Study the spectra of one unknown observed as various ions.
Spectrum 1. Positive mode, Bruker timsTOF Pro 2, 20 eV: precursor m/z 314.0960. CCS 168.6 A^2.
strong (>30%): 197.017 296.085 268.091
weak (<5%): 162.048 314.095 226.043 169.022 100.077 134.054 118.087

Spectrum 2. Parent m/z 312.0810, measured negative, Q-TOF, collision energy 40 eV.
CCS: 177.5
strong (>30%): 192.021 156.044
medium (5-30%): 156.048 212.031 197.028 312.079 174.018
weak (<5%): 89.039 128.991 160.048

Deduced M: 313.0887 from 314.0960 as [M+H]+, 313.0883 from 312.0810 as [M-H]-.
- Empirical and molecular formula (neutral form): C15H17ClFNO3
- Which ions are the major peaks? from the [M+H]+ precursor, 296.085 C15H16ClFNO2+; 268.091 C14H16ClFNO+; 226.043 C11H10ClFNO+; 197.017 C10H7ClFO+; 169.022 C9H7ClF+
- SMILES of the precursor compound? CC(C)(CNC(=O)C1CC1c1c(F)cccc1Cl)C(=O)O
